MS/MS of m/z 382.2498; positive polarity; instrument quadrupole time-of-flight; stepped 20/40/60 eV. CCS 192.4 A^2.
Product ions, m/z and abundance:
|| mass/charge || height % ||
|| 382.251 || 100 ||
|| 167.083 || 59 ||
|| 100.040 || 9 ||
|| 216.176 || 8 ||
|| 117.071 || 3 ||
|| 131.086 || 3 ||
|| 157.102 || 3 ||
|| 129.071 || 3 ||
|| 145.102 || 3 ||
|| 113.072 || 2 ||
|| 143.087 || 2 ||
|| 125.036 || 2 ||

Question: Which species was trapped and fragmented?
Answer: [M+H]+
Question: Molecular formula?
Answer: C23H31N3O2
Question: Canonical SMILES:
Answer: CC(C)c1nnc(CCC(=O)N2CCCC3(CCCCc4ccccc43)C2)o1
